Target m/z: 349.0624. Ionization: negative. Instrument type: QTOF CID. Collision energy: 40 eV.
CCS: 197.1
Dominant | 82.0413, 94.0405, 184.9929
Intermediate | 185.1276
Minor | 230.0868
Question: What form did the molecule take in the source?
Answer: [M-H]-
Question: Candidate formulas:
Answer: C16H16Cl2N4O (-1.3 ppm), C22H10N2O3 (+1.5 ppm), C17H11ClN6O (+4.0 ppm), C10H7F5N8O (+9.7 ppm); 129 CHNOPSFCl formulas within 10 ppm
Question: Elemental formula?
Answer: C16H16Cl2N4O
Question: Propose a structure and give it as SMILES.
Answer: O=C(NC1CCc2ncnn2C1)C1CC1c1cc(Cl)cc(Cl)c1
